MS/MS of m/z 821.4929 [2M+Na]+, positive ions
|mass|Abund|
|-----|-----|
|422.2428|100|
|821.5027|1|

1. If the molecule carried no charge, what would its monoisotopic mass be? 399.2522
2. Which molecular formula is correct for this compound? C23H33N3O3
3. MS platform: Bruker timsTOF Pro 2
4. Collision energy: 20 eV
5. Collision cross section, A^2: 284.2
